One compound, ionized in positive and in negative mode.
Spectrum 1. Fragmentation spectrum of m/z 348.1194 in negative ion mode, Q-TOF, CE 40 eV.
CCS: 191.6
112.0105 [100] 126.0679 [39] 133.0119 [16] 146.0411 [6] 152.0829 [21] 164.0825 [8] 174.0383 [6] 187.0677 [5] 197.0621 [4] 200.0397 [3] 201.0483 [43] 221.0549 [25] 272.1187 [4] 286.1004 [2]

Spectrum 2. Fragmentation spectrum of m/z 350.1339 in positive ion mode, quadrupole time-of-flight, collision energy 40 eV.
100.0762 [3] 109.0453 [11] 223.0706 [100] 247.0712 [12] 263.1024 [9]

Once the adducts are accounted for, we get 349.1267 from 348.1194 as [M-H]-; 349.1266 from 350.1339 as [M+H]+.
Q: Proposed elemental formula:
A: C17H20FN3O2S
Q: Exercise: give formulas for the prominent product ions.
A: from the [M-H]- precursor, 221.0549 C11H10FN2S-, 201.0483 C11H9N2S-, 174.0383 C10H8NS-, 112.0105 C4H4N2S-
Q: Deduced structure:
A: CC(=O)NC(C)(C)C(=O)Nc1nc(C)c(Cc2ccccc2F)s1
